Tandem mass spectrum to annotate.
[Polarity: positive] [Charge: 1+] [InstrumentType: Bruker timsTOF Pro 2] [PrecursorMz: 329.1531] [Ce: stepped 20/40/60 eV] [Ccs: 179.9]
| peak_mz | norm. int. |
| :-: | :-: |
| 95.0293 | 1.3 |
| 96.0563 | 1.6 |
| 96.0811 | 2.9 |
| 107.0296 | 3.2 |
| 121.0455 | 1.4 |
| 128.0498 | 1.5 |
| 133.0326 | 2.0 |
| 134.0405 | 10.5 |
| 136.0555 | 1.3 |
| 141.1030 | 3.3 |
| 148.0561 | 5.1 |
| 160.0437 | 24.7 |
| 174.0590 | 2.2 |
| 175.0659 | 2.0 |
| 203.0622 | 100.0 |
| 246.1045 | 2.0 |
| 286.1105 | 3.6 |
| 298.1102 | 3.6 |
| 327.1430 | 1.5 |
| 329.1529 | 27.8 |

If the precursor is [M+H]+, then M = 329.1531 - 1.0073 = 328.1458 Da.
Searched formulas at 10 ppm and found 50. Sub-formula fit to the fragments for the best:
C15H24N2O4S +0.4 ppm, 94%
C8H19ClF2N10 +2.3 ppm, 70%
C10H25ClN6O2S +3.0 ppm, 94%
C16H17FN6O +3.2 ppm, 98%
C9H25N6O3PS +3.6 ppm, 95%
The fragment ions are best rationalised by C16H17FN6O (delta +3.2 ppm, RDBE 11).
Can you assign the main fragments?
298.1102 C15H13FN5O+, loss of methylamine (CH5N)
203.0622 C11H8FN2O+, loss of C5H10N4
160.0437 C9H5FN2+, loss of C7H13N4O
This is 1-(4-fluorophenyl)-N,5-dimethyl-N-[(4-methyl-4H-1,2,4-triazol-3-yl)methyl]-1H-pyrazole-3-carboxamide (C16H17FN6O): Cc1cc(C(=O)N(C)Cc2nncn2C)nn1-c1ccc(F)cc1
